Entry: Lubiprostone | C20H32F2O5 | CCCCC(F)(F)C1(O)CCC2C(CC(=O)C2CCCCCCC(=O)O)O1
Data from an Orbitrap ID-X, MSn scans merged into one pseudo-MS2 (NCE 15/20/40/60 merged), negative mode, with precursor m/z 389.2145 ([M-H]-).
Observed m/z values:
intense [> 30 %]: [331.1897 [C20H27O4-], 351.1958 [C20H28FO4-], 371.2019 [C20H29F2O4-], 389.2126 [C20H31F2O5-]]
moderate [5–30 %]: [109.0656 [C7H9O-], 163.1126 [C11H15O-], 209.1178 [C12H17O3-], 287.2005]
